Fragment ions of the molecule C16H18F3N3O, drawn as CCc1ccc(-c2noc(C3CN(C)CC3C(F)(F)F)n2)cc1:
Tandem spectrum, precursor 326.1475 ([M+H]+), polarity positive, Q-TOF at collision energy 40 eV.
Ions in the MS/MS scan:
77.0199,5% | 79.0544,3% | 83.0294,3% | 103.0361,18% | 105.0706,9% | 109.0266,9% | 112.0563,14% | 123.0424,5% | 130.0470,3% | 132.0628,9% | 137.0216,17% | 138.0526,4% | 140.0511,4% | 147.0923,6% | 150.0535,6% | 152.0690,100% | 159.0925,28% | 160.0577,13% | 173.0716,8% | 180.0638,18%
Collision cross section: 181.8
